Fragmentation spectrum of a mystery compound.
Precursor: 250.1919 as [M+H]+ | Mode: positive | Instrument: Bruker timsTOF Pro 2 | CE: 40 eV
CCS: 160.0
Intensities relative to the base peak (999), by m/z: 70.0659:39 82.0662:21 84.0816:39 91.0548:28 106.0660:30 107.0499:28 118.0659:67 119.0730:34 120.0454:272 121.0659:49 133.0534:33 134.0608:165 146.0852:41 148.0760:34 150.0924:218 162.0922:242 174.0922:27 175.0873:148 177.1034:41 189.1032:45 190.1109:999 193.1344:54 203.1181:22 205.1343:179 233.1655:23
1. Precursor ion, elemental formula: C14H24N3O+
2. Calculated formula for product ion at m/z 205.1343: C12H17N2O+
3. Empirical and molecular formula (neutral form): C14H23N3O
4. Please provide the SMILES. C1CN(CCCN)CCN1c1ccccc1OC
5. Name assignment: 3-[4-(2-methoxyphenyl)piperazin-1-yl]propan-1-amine
